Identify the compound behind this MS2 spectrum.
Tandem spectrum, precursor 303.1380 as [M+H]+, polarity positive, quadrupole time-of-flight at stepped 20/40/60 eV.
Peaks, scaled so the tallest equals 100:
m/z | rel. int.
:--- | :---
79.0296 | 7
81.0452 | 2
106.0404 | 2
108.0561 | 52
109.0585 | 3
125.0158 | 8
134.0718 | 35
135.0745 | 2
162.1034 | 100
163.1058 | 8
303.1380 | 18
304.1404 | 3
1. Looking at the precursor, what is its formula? C16H20ClN4+
2. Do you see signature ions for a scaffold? 125.0158 = chlorobenzyl
3. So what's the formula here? C16H19ClN4
4. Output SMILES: C1CC(NCc2ccccc2Cl)CCN1c1ncccn1
5. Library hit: N-[(2-chlorophenyl)methyl]-1-(pyrimidin-2-yl)piperidin-4-amine
